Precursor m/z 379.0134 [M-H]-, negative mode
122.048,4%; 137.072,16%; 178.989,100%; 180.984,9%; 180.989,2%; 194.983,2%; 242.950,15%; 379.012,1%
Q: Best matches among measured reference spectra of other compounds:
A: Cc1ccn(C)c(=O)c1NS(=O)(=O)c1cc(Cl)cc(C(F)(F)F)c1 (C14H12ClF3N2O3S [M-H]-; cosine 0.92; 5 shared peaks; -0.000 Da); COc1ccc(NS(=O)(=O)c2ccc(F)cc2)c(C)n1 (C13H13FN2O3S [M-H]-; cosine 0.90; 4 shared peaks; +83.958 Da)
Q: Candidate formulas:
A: C14H12ClF3N2O3S (-0.7 ppm), C12H7Cl2FN10 (-2.5 ppm), C8H15Cl2FN6O4S (-7.8 ppm), C12H13F5O4S2 (+8.2 ppm), C10H10FN4O9P (+9.8 ppm); 202 CHNOPSFCl formulas within 10 ppm
Q: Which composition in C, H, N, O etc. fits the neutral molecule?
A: C14H12ClF3N2O3S
Q: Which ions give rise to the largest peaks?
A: 242.950 C7H3ClF3O2S-; 178.989 C7H3ClF3-; 137.072 C7H9N2O-; 122.048 C6H6N2O-
Q: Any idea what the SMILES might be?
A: Cc1ccn(C)c(=O)c1NS(=O)(=O)c1cc(C(F)(F)F)ccc1Cl
Q: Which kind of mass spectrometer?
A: Bruker timsTOF Pro 2
Q: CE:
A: 40 eV
Q: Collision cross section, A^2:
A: 174.9
